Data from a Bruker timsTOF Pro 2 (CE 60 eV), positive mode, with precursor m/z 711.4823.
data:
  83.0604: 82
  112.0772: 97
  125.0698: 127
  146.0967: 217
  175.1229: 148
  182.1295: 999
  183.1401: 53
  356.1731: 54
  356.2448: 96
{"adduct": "[2M+H]+", "neutral_mass": "355.2372", "formula": "C20H29N5O", "fragments": "182.1295 C9H16N3O+; 175.1229 C11H15N2+; 146.0967 C10H12N+; 125.0698 C6H9N2O+; 112.0772 C6H10NO+", "smiles": "CN1CCOC(CNC(c2cccnc2)C2CCC2)C1c1cncn1C"}
